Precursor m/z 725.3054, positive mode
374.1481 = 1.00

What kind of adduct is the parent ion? [2M+Na]+
Molecular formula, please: C20H21N3O3
Instrument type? Bruker timsTOF Pro 2
CE: 20 eV
Collision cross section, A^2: 265.3
